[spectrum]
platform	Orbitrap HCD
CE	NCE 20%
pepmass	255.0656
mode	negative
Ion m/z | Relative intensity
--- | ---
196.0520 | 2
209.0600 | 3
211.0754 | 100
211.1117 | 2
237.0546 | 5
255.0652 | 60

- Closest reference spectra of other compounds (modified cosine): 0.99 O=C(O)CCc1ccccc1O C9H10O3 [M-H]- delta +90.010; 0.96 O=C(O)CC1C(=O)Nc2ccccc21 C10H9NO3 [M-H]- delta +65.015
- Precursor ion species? [M-H]-
- Based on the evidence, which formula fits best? C15H12O4
- Give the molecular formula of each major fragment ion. 237.0546 C15H9O3-, 211.0754 C14H11O2-
- NPClassifier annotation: Shikimates and Phenylpropanoids / Coumarins
- SMILES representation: O=C1OC(c2ccc(O)cc2)Cc2cccc(O)c21
- Assigned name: Hydrangenol
